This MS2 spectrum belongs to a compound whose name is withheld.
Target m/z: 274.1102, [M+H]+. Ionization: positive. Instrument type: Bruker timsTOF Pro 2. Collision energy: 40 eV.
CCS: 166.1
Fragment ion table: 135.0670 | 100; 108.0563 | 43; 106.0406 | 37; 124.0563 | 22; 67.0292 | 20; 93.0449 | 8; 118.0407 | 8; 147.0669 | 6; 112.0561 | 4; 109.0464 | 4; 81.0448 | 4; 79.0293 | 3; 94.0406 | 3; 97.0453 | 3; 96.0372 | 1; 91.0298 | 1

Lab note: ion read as [M+H]+, so M = 274.1102 - 1.0073 = 273.1029 Da.
Of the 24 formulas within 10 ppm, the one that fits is C13H12FN5O (+1.2 ppm, RDBE 10).
Breaking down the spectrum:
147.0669 C7H7N4+, loss of C6H6FNO
135.0670 C6H7N4+, loss of C7H6FNO
124.0563 C7H7FN+, loss of C6H6N4O
112.0561 C6H7FN+, loss of C7H6N4O
109.0464 C7H6F+, loss of C6H7N5O; fluorobenzyl
93.0449 C5H5N2+, loss of C8H8FN3O
81.0448 C4H5N2+, loss of C9H8FN3O
79.0293 C4H3N2+, loss of C9H10FN3O
Structural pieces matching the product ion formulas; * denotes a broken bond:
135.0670 *Cn1nc(C)c(C#N)c1N
112.0561 *Nc1ccc(F)cc1
It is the C13H12FN5O compound drawn as Cc1nn(CC(=O)Nc2ccc(F)cc2)c(N)c1C#N.
